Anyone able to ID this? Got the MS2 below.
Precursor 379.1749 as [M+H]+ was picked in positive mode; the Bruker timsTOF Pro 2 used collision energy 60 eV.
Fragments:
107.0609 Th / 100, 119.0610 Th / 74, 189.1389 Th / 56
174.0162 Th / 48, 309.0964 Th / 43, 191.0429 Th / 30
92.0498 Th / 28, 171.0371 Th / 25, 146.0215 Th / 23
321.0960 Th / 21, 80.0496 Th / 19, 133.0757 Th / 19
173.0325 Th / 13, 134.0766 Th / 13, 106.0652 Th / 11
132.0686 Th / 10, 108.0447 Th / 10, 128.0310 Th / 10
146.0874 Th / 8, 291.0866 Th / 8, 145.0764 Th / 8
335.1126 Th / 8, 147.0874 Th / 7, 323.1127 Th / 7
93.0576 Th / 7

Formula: C19H21F3N4O
Smiles: c1cc(C(=O)NCc2ccc(N3CCCCCC3)nc2)cnc1C(F)(F)F
